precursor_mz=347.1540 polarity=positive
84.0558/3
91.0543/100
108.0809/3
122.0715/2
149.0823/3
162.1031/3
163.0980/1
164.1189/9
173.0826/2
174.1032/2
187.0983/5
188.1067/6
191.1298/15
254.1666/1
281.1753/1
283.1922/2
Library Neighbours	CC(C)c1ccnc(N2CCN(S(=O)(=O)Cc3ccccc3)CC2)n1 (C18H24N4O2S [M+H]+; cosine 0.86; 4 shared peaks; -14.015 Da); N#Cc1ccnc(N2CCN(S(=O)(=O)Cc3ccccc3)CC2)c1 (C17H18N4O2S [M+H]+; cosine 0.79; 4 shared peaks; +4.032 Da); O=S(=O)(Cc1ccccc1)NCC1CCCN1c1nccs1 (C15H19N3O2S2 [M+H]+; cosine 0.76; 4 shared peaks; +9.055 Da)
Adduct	[M+H]+
Formula	C17H22N4O2S
Smiles	Cc1n[nH]c(C2CN(S(=O)(=O)Cc3ccccc3)CC2C2CC2)n1
Instrument	Bruker timsTOF Pro 2
Collision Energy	40 eV
Ccs	180.8
